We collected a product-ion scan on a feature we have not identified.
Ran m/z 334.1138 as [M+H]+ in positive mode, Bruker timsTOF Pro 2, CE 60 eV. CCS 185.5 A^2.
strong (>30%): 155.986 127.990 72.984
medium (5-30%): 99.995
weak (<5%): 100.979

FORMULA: C14H18ClF2N3O2
SMILES: CC(C)Oc1ncc(C(=O)N2CCNCC2C(F)F)cc1Cl
